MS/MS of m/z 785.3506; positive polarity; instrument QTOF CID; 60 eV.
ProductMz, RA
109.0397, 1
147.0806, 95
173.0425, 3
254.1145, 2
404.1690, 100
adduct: [2M+Na]+
formula: C20H23N5O3
fragments: 404.1690 C20H23N5NaO3+, 147.0806 C10H11O+
smiles: CCCc1ccc(C(=O)N2CCOCC2c2noc(-c3cnn(C)c3)n2)cc1
name: 3-[5-(1-methyl-1H-pyrazol-4-yl)-1,2,4-oxadiazol-3-yl]-4-(4-propylbenzoyl)morpholine
